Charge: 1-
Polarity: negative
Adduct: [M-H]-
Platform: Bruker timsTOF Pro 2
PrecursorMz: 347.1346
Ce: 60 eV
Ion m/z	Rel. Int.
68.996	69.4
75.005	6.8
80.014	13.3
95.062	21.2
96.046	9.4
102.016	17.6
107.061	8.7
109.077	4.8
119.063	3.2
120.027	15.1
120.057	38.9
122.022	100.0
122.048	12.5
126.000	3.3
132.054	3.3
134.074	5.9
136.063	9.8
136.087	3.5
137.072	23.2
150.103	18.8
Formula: C14H19F3N4O3
Smiles: Cc1n[nH]c(C)c1C1COCCN1C(=O)CC(=O)NCC(F)(F)F
